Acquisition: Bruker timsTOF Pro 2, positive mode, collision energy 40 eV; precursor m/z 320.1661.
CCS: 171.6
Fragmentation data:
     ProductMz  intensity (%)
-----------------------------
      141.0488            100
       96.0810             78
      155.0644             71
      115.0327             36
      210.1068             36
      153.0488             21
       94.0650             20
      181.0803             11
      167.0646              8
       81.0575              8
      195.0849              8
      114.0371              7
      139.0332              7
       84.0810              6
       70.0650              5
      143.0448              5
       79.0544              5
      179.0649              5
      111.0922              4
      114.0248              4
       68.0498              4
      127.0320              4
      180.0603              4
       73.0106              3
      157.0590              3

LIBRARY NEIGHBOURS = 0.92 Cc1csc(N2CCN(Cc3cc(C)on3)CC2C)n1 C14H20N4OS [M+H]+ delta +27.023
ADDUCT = [M+H]+
NEUTRAL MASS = 319.1579
CANDIDATE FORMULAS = C15H23F2NO4 (-2.2 ppm), C14H21N7S (+2.8 ppm), C11H19F2N7O2 (+6.2 ppm), C16H19F2N5 (-6.4 ppm), C13H20F3N5O (-9.9 ppm); 28 CHNOPSFCl formulas within 10 ppm
FORMULA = C14H21N7S
SMILES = Cc1csc(N2CCN(Cc3nnnn3C3CC3)CC2C)n1
